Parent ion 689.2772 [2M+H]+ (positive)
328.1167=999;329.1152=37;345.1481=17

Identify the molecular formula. C16H19F3N2O3
Molecular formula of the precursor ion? C32H39F6N4O6+
Which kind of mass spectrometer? Bruker timsTOF Pro 2
CE: 20 eV
CCS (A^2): 236.5
